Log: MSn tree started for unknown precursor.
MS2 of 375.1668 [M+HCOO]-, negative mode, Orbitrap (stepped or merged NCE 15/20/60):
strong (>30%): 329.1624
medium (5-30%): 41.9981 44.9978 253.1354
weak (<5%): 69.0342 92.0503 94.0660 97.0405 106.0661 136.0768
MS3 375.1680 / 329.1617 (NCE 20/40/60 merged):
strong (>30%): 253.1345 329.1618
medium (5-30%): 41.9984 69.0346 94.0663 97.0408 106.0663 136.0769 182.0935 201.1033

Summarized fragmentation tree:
C18H23N4O5-, minus CH2O2 gives C17H21N4O3-
{"formula": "C17H22N4O3", "smiles": "CC(NC(=O)Cn1cc(C2(O)CCOCC2)nn1)c1ccccc1"}
